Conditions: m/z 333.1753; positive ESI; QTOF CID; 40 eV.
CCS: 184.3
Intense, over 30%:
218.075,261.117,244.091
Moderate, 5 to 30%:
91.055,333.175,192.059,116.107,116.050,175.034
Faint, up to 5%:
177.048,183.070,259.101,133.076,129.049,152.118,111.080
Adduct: [M+H]+
Formula: C17H24N4OS
Smiles: CCC(CO)N1CCN(c2nnc(Cc3ccccc3)s2)CC1
